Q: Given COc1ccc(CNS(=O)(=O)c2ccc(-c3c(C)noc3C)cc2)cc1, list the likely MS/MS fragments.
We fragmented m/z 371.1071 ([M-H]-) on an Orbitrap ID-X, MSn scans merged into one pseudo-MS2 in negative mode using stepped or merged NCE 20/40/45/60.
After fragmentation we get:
- 371.107 100 <C19H19N2O4S->
- 172.077 35 <C11H10NO->
- 186.080 28
- 314.049 24
- 64.970 22 <HO2S->
- 291.114 18
- 130.066 17 <C9H8N->
- 118.030 15 <C7H4NO->
- 276.090 14
- 355.075 11 <C18H15N2O4S->
- 233.072 10
- 171.069 8
